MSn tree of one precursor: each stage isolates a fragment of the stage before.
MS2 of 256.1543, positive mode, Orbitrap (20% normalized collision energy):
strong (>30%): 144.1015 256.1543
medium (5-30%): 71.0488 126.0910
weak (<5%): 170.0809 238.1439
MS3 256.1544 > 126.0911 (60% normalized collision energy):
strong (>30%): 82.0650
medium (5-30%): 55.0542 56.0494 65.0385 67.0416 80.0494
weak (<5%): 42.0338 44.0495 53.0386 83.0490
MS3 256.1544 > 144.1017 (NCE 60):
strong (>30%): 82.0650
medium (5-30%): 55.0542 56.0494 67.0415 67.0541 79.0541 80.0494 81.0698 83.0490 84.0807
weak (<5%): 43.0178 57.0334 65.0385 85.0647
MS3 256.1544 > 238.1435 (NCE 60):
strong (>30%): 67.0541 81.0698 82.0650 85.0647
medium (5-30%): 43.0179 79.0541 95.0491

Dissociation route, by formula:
C13H22NO4+ -(C6H10O3)-> C7H12NO+
C13H22NO4+ -(C6H8O2)-> C7H14NO2+
C13H22NO4+ -(H2O)-> C13H20NO3+
1. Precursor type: [M+H]+
2. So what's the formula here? C13H21NO4
3. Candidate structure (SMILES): O=C(O)CC1CCN(C(=O)CC2CCCO2)CC1
